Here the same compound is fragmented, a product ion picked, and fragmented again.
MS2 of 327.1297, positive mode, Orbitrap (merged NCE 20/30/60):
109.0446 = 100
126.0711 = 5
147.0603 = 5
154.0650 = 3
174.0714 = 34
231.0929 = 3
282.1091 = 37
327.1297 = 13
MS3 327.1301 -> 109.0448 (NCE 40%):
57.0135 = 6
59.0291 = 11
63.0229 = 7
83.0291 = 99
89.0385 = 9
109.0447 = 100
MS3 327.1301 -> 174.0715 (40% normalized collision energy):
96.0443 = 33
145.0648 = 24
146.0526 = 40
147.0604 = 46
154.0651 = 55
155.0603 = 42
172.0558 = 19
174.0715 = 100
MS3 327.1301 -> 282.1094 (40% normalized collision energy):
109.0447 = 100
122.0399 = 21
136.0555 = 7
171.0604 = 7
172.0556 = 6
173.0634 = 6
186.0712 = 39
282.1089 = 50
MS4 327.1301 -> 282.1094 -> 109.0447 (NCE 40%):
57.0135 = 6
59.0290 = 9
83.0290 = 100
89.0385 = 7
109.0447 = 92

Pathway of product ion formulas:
C19H17F2N2O+ -(C12H11FN2O)-> C7H6F+
C19H17F2N2O+ -(C8H8FNO)-> C11H9FN+
C19H17F2N2O+ -(CH3NO)-> C18H14F2N+ -(C11H8FN)-> C7H6F+
adduct	[M+H]+
formula	C19H16F2N2O
name	2-[1-(4-FLUOROPHENYL)-1H-PYRROL-2-YL]-N-[(4-FLUOROPHENYL)METHYL]ACETAMIDE
smiles	O=C(Cc1cccn1-c1ccc(F)cc1)NCc1ccc(F)cc1
